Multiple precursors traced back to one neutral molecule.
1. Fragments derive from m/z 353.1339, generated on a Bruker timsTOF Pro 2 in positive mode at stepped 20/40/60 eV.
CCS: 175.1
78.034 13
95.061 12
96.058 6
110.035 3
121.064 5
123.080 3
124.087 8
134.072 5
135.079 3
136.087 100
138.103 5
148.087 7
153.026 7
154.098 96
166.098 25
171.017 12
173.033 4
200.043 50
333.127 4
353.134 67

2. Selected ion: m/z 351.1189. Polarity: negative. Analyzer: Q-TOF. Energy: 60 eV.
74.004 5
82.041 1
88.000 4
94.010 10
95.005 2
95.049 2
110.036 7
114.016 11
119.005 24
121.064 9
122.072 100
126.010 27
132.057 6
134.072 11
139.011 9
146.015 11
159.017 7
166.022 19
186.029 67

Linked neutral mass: 352.1266 from 353.1339 as [M+H]+, 352.1262 from 351.1189 as [M-H]-
1. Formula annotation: C15H15F3N6O
2. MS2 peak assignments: from the [M-H]- precursor, 186.029 C7H3F3N3-, 166.022 C7H2F2N3-, 146.015 C7HFN3-, 134.072 C7H8N3-, 122.072 C6H8N3-
3. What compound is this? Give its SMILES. Cc1nnc(C2OCCC2CNc2ccc(C(F)(F)F)c(C#N)n2)[nH]1
